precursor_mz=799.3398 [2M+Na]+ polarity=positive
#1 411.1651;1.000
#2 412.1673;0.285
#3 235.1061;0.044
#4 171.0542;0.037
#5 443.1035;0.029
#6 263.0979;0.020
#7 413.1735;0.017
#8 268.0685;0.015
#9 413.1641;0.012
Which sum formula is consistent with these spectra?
C19H24N4O5
What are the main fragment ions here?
235.1061 C10H16N2NaO3+, 171.0542 C10H7N2O+
Compound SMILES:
c1(-c2noc(C(C)NC(=O)N3CCC(C(=O)O)C(C)C3)n2)ccccc1OC
Compound:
1-({1-[3-(2-methoxyphenyl)-1,2,4-oxadiazol-5-yl]ethyl}carbamoyl)-3-methylpiperidine-4-carboxylic acid
Which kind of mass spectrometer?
Bruker timsTOF Pro 2
Which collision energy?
stepped 20/40/60 eV
CCS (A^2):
265.7
